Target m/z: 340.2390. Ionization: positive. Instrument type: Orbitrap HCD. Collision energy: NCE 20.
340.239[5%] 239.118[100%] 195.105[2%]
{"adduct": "[M+H]+", "neutral_mass": "339.2311", "formula": "C21H29N3O", "class": "Organoheterocyclic compounds > Pyridines and derivatives > Pheniramines", "groups": "amide, tertiary amine, benzene ring, pyridine", "smiles": "c1(C(CCN(C(C)C)C(C)C)(C(N)=O)c2ccccc2)ccccn1", "name": "disopyramide"}
